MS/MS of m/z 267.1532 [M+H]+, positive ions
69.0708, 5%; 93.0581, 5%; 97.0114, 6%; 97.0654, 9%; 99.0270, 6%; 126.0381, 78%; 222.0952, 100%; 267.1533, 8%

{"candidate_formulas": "C14H22N2OS (+2.4 ppm), C12H27O2PS (-3.8 ppm), C13H24ClFO2 (+3.9 ppm); 14 CHNOPSFCl formulas within 10 ppm", "formula": "C14H22N2OS", "neutral_losses": "C2H7N (dimethylamine or ethylamine) to 222.0952", "smiles": "CN(C)C(CNC(=O)C1CCCC1)c1ccsc1", "name": "N-[2-(dimethylamino)-2-(thiophen-3-yl)ethyl]cyclopentanecarboxamide", "instrument": "Bruker timsTOF Pro 2", "collision_energy": "stepped 20/40/60 eV", "ccs": "164.5"}
